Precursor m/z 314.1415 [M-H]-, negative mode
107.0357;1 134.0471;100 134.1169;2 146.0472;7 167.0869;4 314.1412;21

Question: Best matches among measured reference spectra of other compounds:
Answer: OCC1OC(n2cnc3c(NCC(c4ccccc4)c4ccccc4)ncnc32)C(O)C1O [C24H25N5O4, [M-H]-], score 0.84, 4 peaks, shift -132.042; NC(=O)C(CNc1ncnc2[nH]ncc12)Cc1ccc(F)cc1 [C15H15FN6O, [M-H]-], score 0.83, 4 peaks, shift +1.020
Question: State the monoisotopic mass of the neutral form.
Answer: 315.1484
Question: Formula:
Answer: C19H17N5
Question: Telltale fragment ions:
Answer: 134.0471 = deprotonated adenine
Question: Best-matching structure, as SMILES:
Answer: c1ccc(C(CNc2ncnc3nc[nH]c23)c2ccccc2)cc1
Question: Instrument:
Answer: Bruker timsTOF Pro 2
Question: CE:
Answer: 20 eV
Question: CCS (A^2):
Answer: 181.1
